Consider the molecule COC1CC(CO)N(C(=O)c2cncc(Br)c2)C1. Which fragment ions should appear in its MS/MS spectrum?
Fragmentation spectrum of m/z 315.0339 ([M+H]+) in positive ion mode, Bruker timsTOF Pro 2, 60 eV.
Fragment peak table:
75.0118 20 C5HN+
76.0195 124 C5H2N+
79.0434 31 C5H5N+
105.9295 38
128.9341 73
130.9498 48
155.9453 999 C5H3BrN+
157.9607 111 C5H5BrN+
183.9406 70 C6H3BrNO+
185.9552 81 C6H5BrNO+
